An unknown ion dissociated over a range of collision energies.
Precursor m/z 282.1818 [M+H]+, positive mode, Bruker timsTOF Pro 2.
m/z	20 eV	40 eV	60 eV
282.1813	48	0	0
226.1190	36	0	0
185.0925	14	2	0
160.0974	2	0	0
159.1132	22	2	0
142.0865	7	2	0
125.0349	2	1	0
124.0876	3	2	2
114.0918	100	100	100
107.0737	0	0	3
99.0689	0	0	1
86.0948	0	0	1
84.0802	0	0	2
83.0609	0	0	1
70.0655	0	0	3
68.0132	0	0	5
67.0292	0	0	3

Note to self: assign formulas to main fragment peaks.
226.1190 C10H16N3O3+; 159.1132 C7H15N2O2+; 114.0918 C6H12NO+
Which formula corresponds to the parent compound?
C14H23N3O3
Molecular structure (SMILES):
CC1COCCN1CC(=O)Nc1cc(C(C)(C)C)no1
